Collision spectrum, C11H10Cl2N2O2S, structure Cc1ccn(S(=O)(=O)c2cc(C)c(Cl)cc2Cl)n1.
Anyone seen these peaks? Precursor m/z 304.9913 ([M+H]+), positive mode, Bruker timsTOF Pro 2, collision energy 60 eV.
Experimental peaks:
MZ|Height|assignment
72.9840|0.15|
89.0386|0.90|C7H5+
96.9843|0.09|
98.9998|0.32|
111.0000|0.20|C6H4Cl+
112.0074|0.10|
123.0001|1.00|C7H4Cl+
124.0077|0.43|C7H5Cl+
132.9612|0.19|
158.9770|0.32|C7H5Cl2+
